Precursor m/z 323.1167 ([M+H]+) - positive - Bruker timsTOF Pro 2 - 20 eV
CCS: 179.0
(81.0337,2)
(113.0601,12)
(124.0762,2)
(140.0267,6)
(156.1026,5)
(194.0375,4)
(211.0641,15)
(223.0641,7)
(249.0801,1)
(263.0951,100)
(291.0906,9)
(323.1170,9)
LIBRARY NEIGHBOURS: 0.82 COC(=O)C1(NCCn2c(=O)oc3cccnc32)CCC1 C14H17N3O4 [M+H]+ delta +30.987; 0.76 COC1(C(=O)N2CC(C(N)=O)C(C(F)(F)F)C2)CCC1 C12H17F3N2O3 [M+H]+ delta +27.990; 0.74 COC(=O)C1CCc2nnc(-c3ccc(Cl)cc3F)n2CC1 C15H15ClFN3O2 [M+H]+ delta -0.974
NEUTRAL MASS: 322.1084
FORMULA: C16H19ClN2O3
FRAGMENTS: 263.0951 C14H16ClN2O+, 211.0641 C10H12ClN2O+, 113.0601 C6H9O2+
GROUPS: ester, lactam, methoxy, secondary amine, benzene ring, aryl chloride
SMILES: COC(=O)C(NC1CCN(c2cccc(Cl)c2)C1=O)C1CC1
